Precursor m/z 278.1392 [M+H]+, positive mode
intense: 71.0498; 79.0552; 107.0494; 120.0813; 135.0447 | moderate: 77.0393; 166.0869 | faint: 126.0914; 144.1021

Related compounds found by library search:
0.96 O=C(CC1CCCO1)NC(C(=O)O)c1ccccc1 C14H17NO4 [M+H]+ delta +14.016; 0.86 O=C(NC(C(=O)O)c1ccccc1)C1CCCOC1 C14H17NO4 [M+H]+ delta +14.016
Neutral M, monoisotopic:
277.1314
Which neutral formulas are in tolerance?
C15H19NO4 (+1.9 ppm), C13H21F2NOS (+2.6 ppm), C16H15N5 (-3.0 ppm), C10H20ClN5O2 (+4.9 ppm); 15 CHNOPSFCl formulas within 10 ppm
Neutral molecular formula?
C15H19NO4
State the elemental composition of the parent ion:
C15H20NO4+
RDBE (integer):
7
Best-matching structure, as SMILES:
CN(C(=O)CC1CCCO1)C(C(=O)O)c1ccccc1
Instrument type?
Bruker timsTOF Pro 2
Which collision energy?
40 eV
Collision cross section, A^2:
162.9
